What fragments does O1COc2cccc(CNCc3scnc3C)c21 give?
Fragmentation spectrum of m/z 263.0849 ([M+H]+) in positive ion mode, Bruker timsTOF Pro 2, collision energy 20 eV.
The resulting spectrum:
S >30%: 135.044 [C8H7O2+] 112.022 [C5H6NS+] | W <5%: 263.085 [C13H15N2O2S+] 246.059 [C13H12NO2S+] 234.058 [C12H12NO2S+] 85.011
